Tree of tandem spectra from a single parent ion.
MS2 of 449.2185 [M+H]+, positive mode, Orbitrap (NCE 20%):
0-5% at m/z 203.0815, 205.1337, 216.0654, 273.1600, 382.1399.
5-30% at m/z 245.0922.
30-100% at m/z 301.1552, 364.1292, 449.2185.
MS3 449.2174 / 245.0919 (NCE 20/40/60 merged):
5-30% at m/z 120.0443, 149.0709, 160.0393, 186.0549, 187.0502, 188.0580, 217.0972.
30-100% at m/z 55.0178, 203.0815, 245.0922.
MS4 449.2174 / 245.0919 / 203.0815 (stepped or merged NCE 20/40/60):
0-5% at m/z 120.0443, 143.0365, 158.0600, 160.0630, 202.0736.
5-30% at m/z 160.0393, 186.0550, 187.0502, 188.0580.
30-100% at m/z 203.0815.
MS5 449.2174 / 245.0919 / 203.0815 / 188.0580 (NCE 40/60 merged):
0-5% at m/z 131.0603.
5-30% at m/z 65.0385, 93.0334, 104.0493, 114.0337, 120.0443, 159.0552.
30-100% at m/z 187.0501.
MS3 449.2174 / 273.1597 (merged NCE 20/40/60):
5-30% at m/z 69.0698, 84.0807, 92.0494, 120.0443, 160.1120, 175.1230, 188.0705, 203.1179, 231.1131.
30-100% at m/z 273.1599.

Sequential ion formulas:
C25H29N4O4+, minus C12H16N2O gives C13H13N2O3+, minus C2H2O gives C11H11N2O2+, minus CH3 gives C10H8N2O2+
C25H29N4O4+, minus C9H8N2O2 gives C16H21N2O2+
Formula: C25H28N4O4
Smiles: COc1ccccc1-c1noc(CCCC(=O)Nc2ccc(C(=O)N3CCCCC3)cc2)n1
